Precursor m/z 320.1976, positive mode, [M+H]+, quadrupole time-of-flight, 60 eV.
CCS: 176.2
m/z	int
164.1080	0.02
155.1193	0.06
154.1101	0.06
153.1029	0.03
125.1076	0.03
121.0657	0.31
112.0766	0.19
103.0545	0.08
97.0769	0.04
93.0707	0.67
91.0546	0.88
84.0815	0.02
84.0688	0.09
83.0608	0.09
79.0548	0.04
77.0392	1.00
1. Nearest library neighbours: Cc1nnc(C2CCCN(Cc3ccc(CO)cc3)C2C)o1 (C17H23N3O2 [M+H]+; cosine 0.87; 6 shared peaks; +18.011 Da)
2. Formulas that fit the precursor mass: C14H26FN3O4 (-1.3 ppm), C17H25N3O3 (+2.3 ppm), C16H30ClNO3 (-3.4 ppm), C12H26ClN7O (+5.0 ppm), C17H28ClF2N (+7.8 ppm); 17 CHNOPSFCl formulas within 10 ppm
3. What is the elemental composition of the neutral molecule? C17H25N3O3
4. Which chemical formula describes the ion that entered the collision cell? C17H26N3O3+
5. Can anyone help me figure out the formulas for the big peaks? 93.0707 C7H9+; 91.0546 C7H7+; 77.0392 C6H5+
6. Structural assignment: NC(=O)C1(N2CCN(Cc3ccc(CO)cc3)CC2)CCOC1
